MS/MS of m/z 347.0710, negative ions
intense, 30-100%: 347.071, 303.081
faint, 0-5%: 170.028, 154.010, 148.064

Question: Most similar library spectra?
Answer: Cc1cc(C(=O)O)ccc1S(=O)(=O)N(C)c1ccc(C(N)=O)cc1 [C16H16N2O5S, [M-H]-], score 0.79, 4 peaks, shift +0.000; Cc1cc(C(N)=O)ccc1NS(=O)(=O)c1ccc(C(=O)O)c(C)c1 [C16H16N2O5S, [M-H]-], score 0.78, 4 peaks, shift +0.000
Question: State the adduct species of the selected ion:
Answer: [M-H]-
Question: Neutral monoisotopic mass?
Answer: 348.0780
Question: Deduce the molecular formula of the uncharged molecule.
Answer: C16H16N2O5S
Question: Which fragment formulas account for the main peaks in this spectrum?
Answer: 303.081 C15H15N2O3S-; 170.028 C7H8NO2S-; 154.010 C7H6O2S-
Question: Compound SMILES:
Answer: Cc1cc(S(=O)(=O)N(C)c2ccc(C(N)=O)cc2)ccc1C(=O)O
Question: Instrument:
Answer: Bruker timsTOF Pro 2
Question: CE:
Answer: 20 eV
Question: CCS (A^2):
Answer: 169.7
